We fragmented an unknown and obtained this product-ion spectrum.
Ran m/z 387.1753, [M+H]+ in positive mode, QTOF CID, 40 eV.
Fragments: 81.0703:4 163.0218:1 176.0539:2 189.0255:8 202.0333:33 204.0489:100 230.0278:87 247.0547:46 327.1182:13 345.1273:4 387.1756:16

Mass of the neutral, [M+H]+ basis: 387.1753 - 1.0073 = 386.1680 Da
Formula: C21H26N2O3S, +4.2 ppm, RDBE 10 (one of 100 candidates at 10 ppm).
Identify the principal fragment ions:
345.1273 C18H21N2O3S+, loss of propene (C3H6)
327.1182 C18H19N2O2S+, loss of C3H8O
230.0278 C12H8NO2S+, loss of C9H19NO
204.0489 C11H10NOS+, loss of C10H17NO2
202.0333 C11H8NOS+, loss of C10H19NO2
189.0255 C10H7NOS+, loss of C11H20NO2
81.0703 C6H9+, loss of C15H18N2O3S
Suggested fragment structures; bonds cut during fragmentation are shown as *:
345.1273 *OC1CCC(NC(=O)c2cnc(-c3ccc4c(c3)CCO4)s2)CC1
327.1182 *C1CCC(NC(=O)c2cnc(-c3ccc4c(c3)CCO4)s2)CC1
230.0278 *C(=O)c1cnc(-c2ccc3c(c2)CCO3)s1
204.0489 *c1cnc(-c2ccc3c(c2)CCO3)s1
Correct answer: CC(C)OC1CCC(NC(=O)c2cnc(-c3ccc4c(c3)CCO4)s2)CC1 with formula C21H26N2O3S
